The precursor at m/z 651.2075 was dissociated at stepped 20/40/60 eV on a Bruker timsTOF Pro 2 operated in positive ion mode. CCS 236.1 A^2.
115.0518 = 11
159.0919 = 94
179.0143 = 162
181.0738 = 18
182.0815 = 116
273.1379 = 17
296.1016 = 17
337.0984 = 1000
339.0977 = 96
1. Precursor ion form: [2M+Na]+
2. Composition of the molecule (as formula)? C17H18N2O2S
3. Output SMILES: CCN(c1ccc2[nH]ccc2c1)S(=O)(=O)Cc1ccccc1
